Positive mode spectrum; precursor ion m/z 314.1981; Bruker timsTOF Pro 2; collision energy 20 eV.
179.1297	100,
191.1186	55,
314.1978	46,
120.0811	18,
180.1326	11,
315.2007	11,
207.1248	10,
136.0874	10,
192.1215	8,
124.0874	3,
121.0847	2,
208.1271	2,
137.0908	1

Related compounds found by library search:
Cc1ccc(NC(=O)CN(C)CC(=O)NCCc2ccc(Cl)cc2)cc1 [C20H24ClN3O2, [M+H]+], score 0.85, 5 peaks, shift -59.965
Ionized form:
[M+H]+
Candidate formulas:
C17H23N5O (+1.8 ppm), C17H31NS2 (+3.3 ppm), C11H25F2N5O3 (-5.5 ppm); 17 CHNOPSFCl formulas within 10 ppm
Which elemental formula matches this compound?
C17H23N5O
Tentative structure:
Cc1ccc(NC(=O)CN(C)Cc2nc(C3CC3)nn2C)cc1
Name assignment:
2-{[(3-cyclopropyl-1-methyl-1H-1,2,4-triazol-5-yl)methyl](methyl)amino}-N-(4-methylphenyl)acetamide
